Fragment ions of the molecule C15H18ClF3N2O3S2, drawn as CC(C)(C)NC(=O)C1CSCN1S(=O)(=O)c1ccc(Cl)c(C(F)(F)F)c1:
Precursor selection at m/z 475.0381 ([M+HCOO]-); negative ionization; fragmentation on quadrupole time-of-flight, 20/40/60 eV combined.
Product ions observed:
# Large (over 30%)
158.064 178.988 242.950 383.044 429.032
# Medium (5 to 30%)
193.004
CCS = 194.6
